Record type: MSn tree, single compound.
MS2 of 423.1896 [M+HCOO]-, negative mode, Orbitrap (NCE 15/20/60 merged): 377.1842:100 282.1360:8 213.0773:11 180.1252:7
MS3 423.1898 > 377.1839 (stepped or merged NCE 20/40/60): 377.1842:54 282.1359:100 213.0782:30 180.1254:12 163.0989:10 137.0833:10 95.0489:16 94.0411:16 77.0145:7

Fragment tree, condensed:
C20H23N8O3- -(CH2O2)-> C19H21N8O-
formula	C19H22N8O
smiles	Cc1nc(CN2CCN(c3ccc(C(=O)Nc4ccccc4)nn3)CC2)n[nH]1
